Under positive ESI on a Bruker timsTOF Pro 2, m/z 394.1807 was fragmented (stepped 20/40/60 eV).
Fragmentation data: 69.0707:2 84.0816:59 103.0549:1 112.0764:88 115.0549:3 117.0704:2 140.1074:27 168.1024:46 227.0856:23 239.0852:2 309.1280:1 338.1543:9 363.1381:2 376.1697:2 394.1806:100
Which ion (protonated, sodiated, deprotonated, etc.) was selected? [M+H]+
Chemical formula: C19H27N3O4S
Structure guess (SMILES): C(C)C(=O)N1CCCC(C(=O)N2CCc3c(cccc3S(=O)(=O)NC)C2)C1
